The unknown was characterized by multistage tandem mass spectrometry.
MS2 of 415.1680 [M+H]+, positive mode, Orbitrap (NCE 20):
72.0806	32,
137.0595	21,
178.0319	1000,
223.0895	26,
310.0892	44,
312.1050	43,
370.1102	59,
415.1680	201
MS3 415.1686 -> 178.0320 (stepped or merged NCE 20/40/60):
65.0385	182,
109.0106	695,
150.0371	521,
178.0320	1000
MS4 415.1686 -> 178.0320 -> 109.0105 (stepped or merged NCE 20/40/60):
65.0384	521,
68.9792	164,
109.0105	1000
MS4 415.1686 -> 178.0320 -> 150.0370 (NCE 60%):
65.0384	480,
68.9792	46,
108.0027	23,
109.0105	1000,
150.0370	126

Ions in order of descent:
C22H27N2O4S+ -(C13H19NO3)-> C9H8NOS+ -(C3H3NO)-> C6H5S+
C22H27N2O4S+ -(C13H19NO3)-> C9H8NOS+ -(CO)-> C8H8NS+
1. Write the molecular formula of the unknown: C22H26N2O4S
2. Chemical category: Benzothiazepines
3. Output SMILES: c1ccc2c(c1)SC(c1ccc(OC)cc1)C(OC(C)=O)C(=O)N2CCN(C)C
4. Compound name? diltiazem
